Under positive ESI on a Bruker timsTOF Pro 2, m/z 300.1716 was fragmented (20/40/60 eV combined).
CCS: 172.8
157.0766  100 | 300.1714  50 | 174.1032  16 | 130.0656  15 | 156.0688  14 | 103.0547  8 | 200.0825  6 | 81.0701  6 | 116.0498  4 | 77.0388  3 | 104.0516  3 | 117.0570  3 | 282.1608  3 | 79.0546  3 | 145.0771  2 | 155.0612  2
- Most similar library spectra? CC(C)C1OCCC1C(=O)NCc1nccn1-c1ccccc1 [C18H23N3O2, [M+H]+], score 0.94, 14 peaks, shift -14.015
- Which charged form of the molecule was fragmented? [M+H]+
- Best-fit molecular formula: C17H21N3O2
- Key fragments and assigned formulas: 200.0825 C11H10N3O+, 174.1032 C10H12N3+, 157.0766 C10H9N2+, 156.0688 C10H8N2+, 81.0701 C6H9+
- Indicative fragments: 77.0388 = phenyl
- Key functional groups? amide, alcohol, benzene ring, imidazole
- Identify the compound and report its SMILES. CC(O)(C(=O)NCc1nccn1-c1ccccc1)C1CCC1
